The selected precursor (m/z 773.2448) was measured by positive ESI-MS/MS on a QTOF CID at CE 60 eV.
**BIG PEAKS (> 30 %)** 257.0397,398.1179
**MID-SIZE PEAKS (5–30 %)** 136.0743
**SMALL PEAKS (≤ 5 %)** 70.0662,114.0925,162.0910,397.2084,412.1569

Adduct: [2M+Na]+
Formula: C20H19F2NO4
Fragments: 136.0743 C6H11NNaO+; 114.0925 C6H12NO+
Smiles: O=C(O)CN(C(=O)c1ccc(-c2ccc(F)cc2)cc1F)C1CCOCC1
